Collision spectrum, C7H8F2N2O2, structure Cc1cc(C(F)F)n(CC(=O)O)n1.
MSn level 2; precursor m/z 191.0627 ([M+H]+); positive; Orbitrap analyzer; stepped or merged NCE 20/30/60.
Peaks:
strong (>30%): 145.0572 [C6H7F2N2+]
medium (5-30%): 54.0336 71.0288 77.0194 95.0600 [C5H7N2+] 113.0508 [C5H6FN2+] 116.0302 [C5H4F2N+] 143.0616 [C6H8FN2O+] 191.0627 [C7H9F2N2O2+]
weak (<5%): 51.0038 [CHF2+] 51.0227 57.0132 66.0334 [C4H4N+] 68.0491 78.0334 [C5H4N+] 95.0489 97.0446 98.0398 [C5H5FN+]
